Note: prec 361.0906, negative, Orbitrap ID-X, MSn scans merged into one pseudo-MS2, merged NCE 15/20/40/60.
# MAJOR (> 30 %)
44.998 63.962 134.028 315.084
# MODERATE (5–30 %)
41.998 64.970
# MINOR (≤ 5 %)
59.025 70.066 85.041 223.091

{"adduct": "[M+HCOO]-", "formula": "C13H20N2O3S2", "fragments": "315.084 C13H19N2O3S2-, 134.028 C4H8NO2S-, 63.962 O2S-", "smiles": "Cc1ccc(CC(C)NC(=O)N2CCS(=O)(=O)CC2)s1", "name": "N-[1-(5-methylthiophen-2-yl)propan-2-yl]-1,1-dioxo-1lambda6-thiomorpholine-4-carboxamide"}
